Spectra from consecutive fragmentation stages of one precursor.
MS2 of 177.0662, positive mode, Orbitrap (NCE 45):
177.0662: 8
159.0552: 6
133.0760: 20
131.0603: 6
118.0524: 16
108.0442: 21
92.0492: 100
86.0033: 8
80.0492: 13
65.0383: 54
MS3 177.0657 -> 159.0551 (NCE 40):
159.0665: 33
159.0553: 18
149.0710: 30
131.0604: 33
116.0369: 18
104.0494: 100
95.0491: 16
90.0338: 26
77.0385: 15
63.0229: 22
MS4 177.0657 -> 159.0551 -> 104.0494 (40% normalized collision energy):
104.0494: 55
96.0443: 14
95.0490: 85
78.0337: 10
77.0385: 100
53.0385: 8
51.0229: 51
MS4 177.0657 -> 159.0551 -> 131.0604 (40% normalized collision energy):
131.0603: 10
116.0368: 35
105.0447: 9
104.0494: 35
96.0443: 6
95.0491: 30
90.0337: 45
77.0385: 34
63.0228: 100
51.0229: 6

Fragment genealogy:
C9H9N2O2+ -(H2O)-> C9H7N2O+ -(C2HNO)-> C7H6N+
C9H9N2O2+ -(H2O)-> C9H7N2O+ -(CO)-> C8H7N2+
Which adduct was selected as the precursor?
[M+H]+
What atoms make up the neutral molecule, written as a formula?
C9H8N2O2
Give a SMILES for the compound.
Cc1[nH]nc2ccc(C(=O)O)cc12
